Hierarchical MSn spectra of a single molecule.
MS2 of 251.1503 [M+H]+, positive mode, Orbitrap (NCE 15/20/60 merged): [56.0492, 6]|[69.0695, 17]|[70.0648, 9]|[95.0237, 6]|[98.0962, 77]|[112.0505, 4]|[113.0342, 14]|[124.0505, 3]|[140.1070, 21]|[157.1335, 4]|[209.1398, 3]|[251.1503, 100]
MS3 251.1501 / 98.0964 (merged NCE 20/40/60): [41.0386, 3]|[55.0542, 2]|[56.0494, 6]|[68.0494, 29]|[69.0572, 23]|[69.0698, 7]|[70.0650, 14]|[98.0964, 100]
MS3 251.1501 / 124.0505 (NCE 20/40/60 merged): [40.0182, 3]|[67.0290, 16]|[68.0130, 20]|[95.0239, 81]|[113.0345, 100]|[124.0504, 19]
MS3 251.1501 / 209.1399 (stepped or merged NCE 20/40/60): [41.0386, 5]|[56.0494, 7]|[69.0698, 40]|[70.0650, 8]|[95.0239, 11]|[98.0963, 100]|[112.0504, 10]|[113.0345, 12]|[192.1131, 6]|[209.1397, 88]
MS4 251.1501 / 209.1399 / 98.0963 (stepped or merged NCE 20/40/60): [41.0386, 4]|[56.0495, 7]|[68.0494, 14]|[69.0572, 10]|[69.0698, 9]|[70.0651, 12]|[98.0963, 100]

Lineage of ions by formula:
C12H19N4O2+, minus C6H7N3O2 gives C6H12N+
C12H19N4O2+, minus C7H13NO gives C5H6N3O+
C12H19N4O2+, minus C2H2O gives C10H17N4O+, minus C4H5N3O gives C6H12N+
FORMULA: C12H18N4O2
SMILES: CC(=O)N1CCC(NC(=O)c2cnc[nH]2)C(C)C1
